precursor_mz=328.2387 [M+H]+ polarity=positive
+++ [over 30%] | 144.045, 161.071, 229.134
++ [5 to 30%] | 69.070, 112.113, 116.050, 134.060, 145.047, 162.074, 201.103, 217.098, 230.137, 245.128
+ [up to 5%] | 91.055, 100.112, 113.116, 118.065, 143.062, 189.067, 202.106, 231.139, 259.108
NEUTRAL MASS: 327.2311
FORMULA: C20H29N3O
FRAGMENTS: 229.134 C14H17N2O+; 201.103 C12H13N2O+; 161.071 C9H9N2O+; 144.045 C9H6NO+; 112.113 C7H14N+
DIAGNOSTIC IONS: 91.055 = benzyl/tropylium
SMILES: CC(C)(CCN1CCCCCC1)NC(=O)c1cccc(CC#N)c1
NAME: N-[4-(azepan-1-yl)-2-methylbutan-2-yl]-3-(cyanomethyl)benzamide
INSTRUMENT: Bruker timsTOF Pro 2
COLLISION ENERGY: 40 eV
CCS: 181.3
